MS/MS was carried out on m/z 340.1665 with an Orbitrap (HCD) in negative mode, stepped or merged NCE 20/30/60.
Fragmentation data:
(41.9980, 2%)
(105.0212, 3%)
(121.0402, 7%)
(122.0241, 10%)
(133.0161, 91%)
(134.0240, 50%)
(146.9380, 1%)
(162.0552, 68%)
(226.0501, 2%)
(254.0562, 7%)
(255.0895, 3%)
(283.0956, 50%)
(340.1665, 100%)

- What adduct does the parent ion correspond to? [M-H]-
- Neutral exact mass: 341.1739
- Write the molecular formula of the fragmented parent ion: C19H22N3O3-
- MS2 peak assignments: 283.0956 C15H13N3O3-; 254.0562 C13H8N3O3-; 162.0552 C9H8NO2-; 121.0402 C6H5N2O-
- What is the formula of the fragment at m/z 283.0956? C15H13N3O3-
- Which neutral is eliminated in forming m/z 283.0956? C4H9
- Are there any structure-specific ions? 41.9980 = cyanate
- What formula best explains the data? C19H23N3O3
- RDBE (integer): 10
- Notes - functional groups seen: amide; benzene ring; pyridine
- Structure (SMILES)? CCCCOc1ccc(C=NNC(=O)c2cccnc2)cc1OCC
